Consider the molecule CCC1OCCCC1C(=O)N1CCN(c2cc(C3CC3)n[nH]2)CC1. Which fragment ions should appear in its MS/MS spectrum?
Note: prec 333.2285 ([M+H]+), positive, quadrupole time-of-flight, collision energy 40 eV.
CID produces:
71.0500 (65, C4H7O+), 95.0861 (95, C7H11+), 113.0967 (106, C7H13O+), 150.1031 (362, C8H12N3+), 176.1186 (29, C10H14N3+), 177.1144 (37, C9H13N4+), 191.1299 (79, C10H15N4+), 193.1452 (999, C10H17N4+), 219.1248 (161, C11H15N4O+)
CCS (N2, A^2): 185.8
